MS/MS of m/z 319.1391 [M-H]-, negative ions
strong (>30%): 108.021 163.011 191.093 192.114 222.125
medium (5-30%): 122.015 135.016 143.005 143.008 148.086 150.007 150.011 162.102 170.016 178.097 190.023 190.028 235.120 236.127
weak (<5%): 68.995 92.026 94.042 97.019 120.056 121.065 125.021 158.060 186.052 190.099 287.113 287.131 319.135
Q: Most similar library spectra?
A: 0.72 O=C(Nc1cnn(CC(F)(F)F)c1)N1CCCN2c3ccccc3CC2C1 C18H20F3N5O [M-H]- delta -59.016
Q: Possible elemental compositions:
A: C13H19F3N4O2 (+1.1 ppm), C8H20ClF3N8 (+3.8 ppm), C12H25N4O2PS (+8.7 ppm); 34 CHNOPSFCl formulas within 10 ppm
Q: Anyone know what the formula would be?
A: C13H19F3N4O2
Q: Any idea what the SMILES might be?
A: C(=O)(Nc1cnn(CC(F)(F)F)c1)N1CCCC(COC)C1
Q: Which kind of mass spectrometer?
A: Bruker timsTOF Pro 2
Q: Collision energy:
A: 40 eV
Q: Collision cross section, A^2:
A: 175.5
